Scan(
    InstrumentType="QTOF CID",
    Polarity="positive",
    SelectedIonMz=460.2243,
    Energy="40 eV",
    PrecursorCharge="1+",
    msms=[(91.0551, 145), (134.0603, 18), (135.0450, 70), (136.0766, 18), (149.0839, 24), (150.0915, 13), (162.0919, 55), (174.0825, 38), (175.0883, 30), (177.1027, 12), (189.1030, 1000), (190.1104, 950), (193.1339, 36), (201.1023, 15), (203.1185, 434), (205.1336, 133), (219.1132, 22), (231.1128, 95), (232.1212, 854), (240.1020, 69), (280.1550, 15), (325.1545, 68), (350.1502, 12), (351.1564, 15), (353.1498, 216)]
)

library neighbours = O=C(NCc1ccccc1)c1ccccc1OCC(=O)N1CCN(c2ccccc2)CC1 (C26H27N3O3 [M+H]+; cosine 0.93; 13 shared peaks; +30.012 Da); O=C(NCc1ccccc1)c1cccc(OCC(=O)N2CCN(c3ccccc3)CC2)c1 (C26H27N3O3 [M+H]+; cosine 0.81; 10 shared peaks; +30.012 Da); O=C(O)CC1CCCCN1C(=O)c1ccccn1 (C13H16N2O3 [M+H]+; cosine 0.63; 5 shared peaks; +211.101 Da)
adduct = [M+H]+
formula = C27H29N3O4
precursor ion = C27H30N3O4+
smiles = COc1ccccc1N1CCN(C(=O)COc2ccccc2C(=O)NCc2ccccc2)CC1
